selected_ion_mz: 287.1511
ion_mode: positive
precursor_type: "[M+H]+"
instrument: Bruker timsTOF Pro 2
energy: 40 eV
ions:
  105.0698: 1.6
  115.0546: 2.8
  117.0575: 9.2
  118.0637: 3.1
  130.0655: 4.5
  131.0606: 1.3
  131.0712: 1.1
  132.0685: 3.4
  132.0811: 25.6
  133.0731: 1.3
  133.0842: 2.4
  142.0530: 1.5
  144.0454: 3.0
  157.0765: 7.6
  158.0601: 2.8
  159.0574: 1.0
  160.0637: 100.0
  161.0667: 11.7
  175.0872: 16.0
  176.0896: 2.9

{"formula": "C15H18N4O2", "smiles": "CC(C)c1noc(CNc2cccc3c2CCNC3=O)n1"}
